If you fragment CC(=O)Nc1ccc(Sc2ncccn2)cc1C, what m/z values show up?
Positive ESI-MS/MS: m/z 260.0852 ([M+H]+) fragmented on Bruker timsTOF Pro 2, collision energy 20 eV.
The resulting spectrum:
218.075;100
260.086;67
185.096;16
242.075;11
107.073;7
201.049;4
201.103;2
CCS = 158.1
